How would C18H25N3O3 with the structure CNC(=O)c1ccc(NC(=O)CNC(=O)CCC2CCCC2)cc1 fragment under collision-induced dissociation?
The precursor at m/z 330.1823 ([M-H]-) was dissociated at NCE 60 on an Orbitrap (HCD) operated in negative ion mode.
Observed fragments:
41.9981 33
92.0500 999
149.0713 672
206.0925 192
